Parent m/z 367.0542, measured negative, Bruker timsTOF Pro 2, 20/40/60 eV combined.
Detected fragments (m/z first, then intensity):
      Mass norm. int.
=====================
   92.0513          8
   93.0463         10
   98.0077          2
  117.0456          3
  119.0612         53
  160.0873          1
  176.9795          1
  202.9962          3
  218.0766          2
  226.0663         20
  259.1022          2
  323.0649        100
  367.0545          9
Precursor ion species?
[M-H]-
Based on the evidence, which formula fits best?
C14H16N4O4S2
Structure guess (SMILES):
Cc1nc(S(=O)(=O)N2CCN(c3ncccc3C(=O)O)CC2)cs1
Proper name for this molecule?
2-{4-[(2-methyl-1,3-thiazol-4-yl)sulfonyl]piperazin-1-yl}pyridine-3-carboxylic acid
